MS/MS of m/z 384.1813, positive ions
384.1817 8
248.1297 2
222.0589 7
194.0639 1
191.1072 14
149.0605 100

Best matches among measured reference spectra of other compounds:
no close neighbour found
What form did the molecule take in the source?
[M+H]+
Monoisotopic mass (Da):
383.1733
Candidate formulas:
C16H31Cl2N3O3 (-0.6 ppm), C22H25NO5 (+2.0 ppm), C17H34ClNO2S2 (+5.4 ppm), C19H27ClFN3O2 (-9.3 ppm); 70 CHNOPSFCl formulas within 10 ppm
Provide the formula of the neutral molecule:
C22H25NO5
What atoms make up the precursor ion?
C22H26NO5+
Annotate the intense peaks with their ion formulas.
191.1072 C12H15O2+; 149.0605 C9H9O2+
Which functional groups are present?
amide; methoxy; benzene ring
Proposed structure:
COc1ccc(C2(C(=O)NCc3ccc4c(c3)OCCO4)CCOCC2)cc1
Known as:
N-[(2,3-dihydro-1,4-benzodioxin-6-yl)methyl]-4-(4-methoxyphenyl)oxane-4-carboxamide
Which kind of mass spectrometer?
Bruker timsTOF Pro 2
Energy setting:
20 eV
Collision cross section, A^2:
190.8
